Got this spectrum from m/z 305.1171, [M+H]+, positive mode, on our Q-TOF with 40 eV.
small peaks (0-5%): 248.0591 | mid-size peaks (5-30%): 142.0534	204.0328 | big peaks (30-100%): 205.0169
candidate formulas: C15H17ClN4O (+2.4 ppm), C13H21O6P (+7.4 ppm), C8H14ClFN10 (+7.5 ppm); 52 CHNOPSFCl formulas within 10 ppm
formula: C15H17ClN4O
fragments: 248.0591 C12H11ClN3O+, 205.0169 C10H6ClN2O+, 204.0328 C10H7ClN3+, 142.0534 C9H6N2+
smiles: CC1CN(C(=O)c2ccn(-c3cccc(Cl)c3)n2)CCN1
